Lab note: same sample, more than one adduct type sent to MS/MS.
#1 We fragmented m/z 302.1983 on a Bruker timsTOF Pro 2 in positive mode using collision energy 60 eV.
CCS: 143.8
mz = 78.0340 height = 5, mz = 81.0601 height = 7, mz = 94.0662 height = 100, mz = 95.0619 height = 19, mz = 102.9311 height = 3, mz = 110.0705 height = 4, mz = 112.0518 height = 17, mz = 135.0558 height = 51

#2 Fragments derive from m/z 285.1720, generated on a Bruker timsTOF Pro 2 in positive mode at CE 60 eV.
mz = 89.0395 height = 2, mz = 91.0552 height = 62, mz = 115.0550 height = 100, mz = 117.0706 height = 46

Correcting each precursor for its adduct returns 284.1645 from 302.1983 as [M+NH4]+, 284.1647 from 285.1720 as [M+H]+.
FORMULA: C16H20N4O
FRAGMENTS: from the [M+H]+ precursor, 117.0706 C9H9+; 115.0550 C9H7+; 91.0552 C7H7+
SMILES: OC1(Cn2ccnn2)CCN(CC=Cc2ccccc2)C1
